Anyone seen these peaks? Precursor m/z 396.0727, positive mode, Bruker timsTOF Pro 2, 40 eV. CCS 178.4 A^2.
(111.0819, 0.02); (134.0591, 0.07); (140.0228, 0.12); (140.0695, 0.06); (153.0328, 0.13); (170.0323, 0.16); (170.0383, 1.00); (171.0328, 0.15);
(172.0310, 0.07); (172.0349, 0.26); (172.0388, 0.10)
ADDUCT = [M+Na]+
NEUTRAL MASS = 373.0829
FORMULA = C18H16ClN3O4
PRECURSOR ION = C18H16ClN3NaO4+
RDBE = 12
GROUPS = alcohol, aniline nitrogen, benzene ring, aryl chloride
NAME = [4-chloro-3-({[5-(2,3-dihydro-1,4-benzodioxin-2-yl)-1,2,4-oxadiazol-3-yl]methyl}amino)phenyl]methanol
SMILES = OCc1ccc(Cl)c(NCc2noc(C3COc4ccccc4O3)n2)c1
